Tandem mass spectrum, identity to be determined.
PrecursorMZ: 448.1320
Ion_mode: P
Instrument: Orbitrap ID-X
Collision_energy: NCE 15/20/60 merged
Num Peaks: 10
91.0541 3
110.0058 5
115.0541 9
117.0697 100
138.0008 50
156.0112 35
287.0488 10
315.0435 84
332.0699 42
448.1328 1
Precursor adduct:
[M]+
Deduce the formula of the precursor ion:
C24H22N3O4S+
Label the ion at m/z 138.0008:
C6H4NOS+
Name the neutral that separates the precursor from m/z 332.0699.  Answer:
C9H8
Indicative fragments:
91.0541 = benzyl/tropylium
State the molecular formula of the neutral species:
C24H22N3O4S+
What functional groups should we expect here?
amide; imide; methoxy; urea; thioether; benzene ring
Translate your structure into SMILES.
COc1ccccc1N1C(=O)C2SC=CC2=[N+](CC(=O)NC2CCc3ccccc32)C1=O
